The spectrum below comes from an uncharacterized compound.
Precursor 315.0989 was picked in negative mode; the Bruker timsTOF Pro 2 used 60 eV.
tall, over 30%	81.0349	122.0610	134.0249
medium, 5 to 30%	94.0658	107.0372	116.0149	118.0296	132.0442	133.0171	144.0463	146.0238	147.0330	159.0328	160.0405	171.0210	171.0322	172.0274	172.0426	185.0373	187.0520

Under [M-H]-, neutral M equals 315.0989 + 1.0073 = 316.1062 Da.
My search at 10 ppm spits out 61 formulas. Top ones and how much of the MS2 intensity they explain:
C16H16N2O5 +0.8 ppm, 100%
C17H12N6O -3.4 ppm, 98%
C9H14ClFN10 -4.3 ppm, 100%
C14H21FN2OS2 -5.6 ppm, 98%
C14H13FN6O2 -7.0 ppm, 100%
Spectrum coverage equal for C16H16N2O5 and C9H14ClFN10. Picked C16H16N2O5, +0.8 ppm, RDBE 10.
Product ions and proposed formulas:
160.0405 C9H6NO2-, loss of C7H9NO3
146.0238 C8H4NO2-, loss of C8H11NO3
134.0249 C7H4NO2-, loss of C9H11NO3
122.0610 C7H8NO-, loss of C9H7NO4
118.0296 C7H4NO-, loss of C9H11NO4
Fragment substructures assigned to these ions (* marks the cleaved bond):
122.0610 *c1oc(C2CC2)nc1C
118.0296 *Nc1ccc(*)c(OC)c1
This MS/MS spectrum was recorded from COc1cc(NC(=O)c2oc(C3CC3)nc2C)ccc1C(=O)O, which has the formula C16H16N2O5.
